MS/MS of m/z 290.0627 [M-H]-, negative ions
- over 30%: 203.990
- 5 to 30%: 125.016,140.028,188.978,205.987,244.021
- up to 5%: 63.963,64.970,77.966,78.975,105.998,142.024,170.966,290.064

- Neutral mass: 291.0696
- Candidate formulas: C12H18ClNO3S (+1.3 ppm), C18H13NOS (-6.2 ppm), C16H9F4N (+9.8 ppm); 46 CHNOPSFCl formulas within 10 ppm
- Anyone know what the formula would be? C12H18ClNO3S
- Precursor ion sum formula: C12H17ClNO3S-
- What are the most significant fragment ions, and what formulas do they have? 244.021 C10H11ClNO2S-; 203.990 C7H7ClNO2S-; 188.978 C7H6ClO2S-; 125.016 C7H6Cl-; 77.966 NO2S-
- Resolved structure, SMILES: N(C(CC)CCO)S(=O)(=O)c1cccc(Cl)c1C
- Instrument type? Bruker timsTOF Pro 2
- Collision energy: 40 eV
- CCS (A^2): 159.8
